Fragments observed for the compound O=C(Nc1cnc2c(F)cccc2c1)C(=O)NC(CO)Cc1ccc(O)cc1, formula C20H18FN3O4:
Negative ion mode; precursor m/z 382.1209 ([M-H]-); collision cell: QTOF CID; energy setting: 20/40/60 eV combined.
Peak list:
strong (>30%): 161.053 [C9H6FN2-] 382.121 [C20H17FN3O4-]
medium (5-30%): 134.041 192.067 [C10H10NO3-] 220.062 [C11H10NO4-]
weak (<5%): 88.004
